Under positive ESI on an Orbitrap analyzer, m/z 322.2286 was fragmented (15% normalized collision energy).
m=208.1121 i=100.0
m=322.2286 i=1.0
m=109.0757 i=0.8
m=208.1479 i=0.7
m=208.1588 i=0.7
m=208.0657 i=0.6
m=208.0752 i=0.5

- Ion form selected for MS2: [M+H]+
- Give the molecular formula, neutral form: C21H27N3
- Contained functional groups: secondary amine; benzene ring; indole; piperidine
- SMILES: CCn1c2ccccc2c2cc(CNCC3CCNCC3)ccc21
